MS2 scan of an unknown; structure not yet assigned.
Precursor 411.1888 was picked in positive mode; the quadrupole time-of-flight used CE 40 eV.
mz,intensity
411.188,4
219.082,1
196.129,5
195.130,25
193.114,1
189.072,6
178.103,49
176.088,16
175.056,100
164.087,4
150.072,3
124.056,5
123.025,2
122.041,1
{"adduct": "[M+H]+", "formula": "C24H24F2N2O2", "smiles": "c1cc(N2CCC(CNC(=O)CCc3ccc(-c4ccccc4F)o3)C2)ccc1F"}
